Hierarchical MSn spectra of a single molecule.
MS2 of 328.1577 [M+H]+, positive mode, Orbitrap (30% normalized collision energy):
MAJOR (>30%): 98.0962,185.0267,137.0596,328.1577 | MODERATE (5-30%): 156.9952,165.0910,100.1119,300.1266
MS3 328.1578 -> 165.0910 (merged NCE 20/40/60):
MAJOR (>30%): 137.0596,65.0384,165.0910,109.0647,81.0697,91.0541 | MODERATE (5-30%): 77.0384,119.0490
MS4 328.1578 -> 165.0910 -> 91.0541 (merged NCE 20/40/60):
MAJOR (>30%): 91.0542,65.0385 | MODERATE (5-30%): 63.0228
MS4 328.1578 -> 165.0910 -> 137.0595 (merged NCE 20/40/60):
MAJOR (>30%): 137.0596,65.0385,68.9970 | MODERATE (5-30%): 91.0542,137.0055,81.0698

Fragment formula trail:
C16H26NO4S+ -(C6H13NO2S)-> C10H13O2+ -(C3H6O2)-> C7H7+
C16H26NO4S+ -(C6H13NO2S)-> C10H13O2+ -(C2H4)-> C8H9O2+
{"formula": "C16H25NO4S", "smiles": "CCOc1ccc(OCC)cc1S(=O)(=O)N1CCCCCC1"}
